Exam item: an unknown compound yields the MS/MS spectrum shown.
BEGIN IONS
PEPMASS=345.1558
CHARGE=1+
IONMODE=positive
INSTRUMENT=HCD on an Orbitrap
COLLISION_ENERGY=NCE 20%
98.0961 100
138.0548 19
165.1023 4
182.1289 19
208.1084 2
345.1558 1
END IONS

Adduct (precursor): [M+H]+
Mass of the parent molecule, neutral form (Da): 344.1485
Which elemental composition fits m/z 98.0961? C6H12N+
Elemental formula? C17H20N4O4
Annotated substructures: urea, benzene ring
What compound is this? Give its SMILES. Cc1noc(C2(NC(=O)Nc3ccc4c(c3)OCO4)CCCCC2)n1
